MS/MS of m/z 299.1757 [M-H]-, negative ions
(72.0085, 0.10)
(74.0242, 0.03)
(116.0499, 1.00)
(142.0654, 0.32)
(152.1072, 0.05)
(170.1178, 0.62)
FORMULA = C18H24N2O2
PRECURSOR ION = C18H23N2O2-
FRAGMENTS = 170.1178 C9H16NO2-, 152.1072 C9H14NO-, 142.0654 C10H8N-, 116.0499 C8H6N-, 74.0242 C2H4NO2-, 72.0085 C2H2NO2-
GROUPS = carboxylic acid; secondary amine; benzene ring; indole
SMILES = C1CCCC(CNC(Cc2c[nH]c3ccccc23)C(=O)O)C1
NAME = N-(cyclohexylmethyl)tryptophan
INSTRUMENT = Orbitrap ID-X
COLLISION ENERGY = NCE 60%
